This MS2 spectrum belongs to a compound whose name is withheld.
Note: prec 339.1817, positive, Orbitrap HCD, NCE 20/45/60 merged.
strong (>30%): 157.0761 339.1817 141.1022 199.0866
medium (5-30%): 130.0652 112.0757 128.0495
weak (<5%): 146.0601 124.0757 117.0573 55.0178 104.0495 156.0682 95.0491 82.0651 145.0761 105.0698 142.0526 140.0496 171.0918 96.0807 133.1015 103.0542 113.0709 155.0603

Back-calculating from [M+H]+, 339.1817 - 1.0073 yields a neutral mass of 338.1744 Da.
Filtering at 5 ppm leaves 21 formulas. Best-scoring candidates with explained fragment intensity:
C19H22N4O2 +0.4 ppm, 100%
C9H20F2N10O2 +1.6 ppm, 87%
C12H19FN10O +5.0 ppm, 100%
Fragment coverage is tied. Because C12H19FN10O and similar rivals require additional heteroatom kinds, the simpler C19H22N4O2 is chosen (+0.4 ppm; RDBE 11).
Here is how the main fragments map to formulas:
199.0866 C12H11N2O+, loss of C7H12N2O
157.0761 C10H9N2+, loss of C9H14N2O2
146.0601 C9H8NO+, loss of C10H15N3O
141.1022 C7H13N2O+, loss of C12H10N2O
130.0652 C9H8N+, loss of C10H15N3O2
128.0495 C9H6N+, loss of C10H17N3O2
112.0757 C6H10NO+, loss of C13H13N3O
Which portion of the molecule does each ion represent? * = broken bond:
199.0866 *C(=O)CCc1cnn(-c2ccccc2)c1
157.0761 *Cc1cnn(-c2ccccc2)c1
141.1022 *N1CCC2(CNC(=O)C2)C1
These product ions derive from C1N(C(=O)CCc2cnn(-c3ccccc3)c2)CCC12CNC(=O)C2, molecular formula C19H22N4O2.
Isomeric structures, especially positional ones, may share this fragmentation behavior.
